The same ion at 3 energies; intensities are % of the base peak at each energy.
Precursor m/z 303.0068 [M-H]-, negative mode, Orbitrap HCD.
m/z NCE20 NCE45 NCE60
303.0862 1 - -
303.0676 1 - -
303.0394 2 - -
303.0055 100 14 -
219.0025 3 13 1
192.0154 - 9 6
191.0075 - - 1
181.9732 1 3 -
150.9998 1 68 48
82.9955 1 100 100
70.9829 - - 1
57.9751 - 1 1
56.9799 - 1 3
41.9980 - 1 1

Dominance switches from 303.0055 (C14H8FN2OS2-) to 82.9955 (C4H3S-) across the collision energy range.
Q: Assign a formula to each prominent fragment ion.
82.9955 C4H3S-
What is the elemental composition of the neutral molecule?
C14H9FN2OS2
Deduced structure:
O=C(Nc1nc(-c2ccc(F)cc2)cs1)c1cccs1
